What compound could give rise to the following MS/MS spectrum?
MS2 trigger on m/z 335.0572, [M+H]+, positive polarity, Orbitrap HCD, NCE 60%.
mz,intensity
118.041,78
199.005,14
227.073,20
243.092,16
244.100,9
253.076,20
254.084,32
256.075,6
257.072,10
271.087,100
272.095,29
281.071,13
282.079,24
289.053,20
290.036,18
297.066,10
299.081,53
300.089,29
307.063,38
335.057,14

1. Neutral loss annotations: CO (carbon monoxide) to 307.063, ClH (hydrogen chloride) to 299.081
2. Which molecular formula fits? C19H11ClN2O2
3. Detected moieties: nitrile; benzene ring; pyridine; aryl chloride
4. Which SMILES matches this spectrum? N#Cc1c(-c2ccccc2Cl)c2c([nH]c1=O)-c1ccccc1OC2
